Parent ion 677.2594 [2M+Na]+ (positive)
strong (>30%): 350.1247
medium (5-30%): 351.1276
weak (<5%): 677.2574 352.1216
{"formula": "C15H22ClN3O3", "precursor_ion": "C30H44Cl2N6NaO6+", "instrument": "Bruker timsTOF Pro 2", "collision_energy": "20/40/60 eV combined", "ccs": "265.6"}
